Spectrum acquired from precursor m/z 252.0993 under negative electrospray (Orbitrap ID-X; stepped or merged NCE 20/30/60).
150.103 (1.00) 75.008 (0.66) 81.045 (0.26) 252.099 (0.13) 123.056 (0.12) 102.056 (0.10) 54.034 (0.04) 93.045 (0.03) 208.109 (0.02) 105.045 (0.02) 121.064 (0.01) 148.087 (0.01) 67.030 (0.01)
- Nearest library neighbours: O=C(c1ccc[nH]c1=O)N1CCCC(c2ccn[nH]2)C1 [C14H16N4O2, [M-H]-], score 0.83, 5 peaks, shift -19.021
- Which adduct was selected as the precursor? [M-H]-
- Formulas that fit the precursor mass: C11H15N3O4 (+1.3 ppm), C8H16FN3O5 (-3.2 ppm), C12H11N7 (-4.0 ppm); 7 CHNOPSFCl formulas within 5 ppm
- Formula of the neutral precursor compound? C11H15N3O4
- Top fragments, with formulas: 150.103 C8H12N3-, 123.056 C6H7N2O-, 102.056 C4H8NO2-, 81.045 C4H5N2-, 75.008 C2H3O3-
- Seeing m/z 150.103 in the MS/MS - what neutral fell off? C3H2O4
- Contained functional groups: carboxylic acid; lactam; morpholine; pyrazole
- Annotated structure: CCN1C(=O)COC(C(=O)O)C1c1ccnn1C
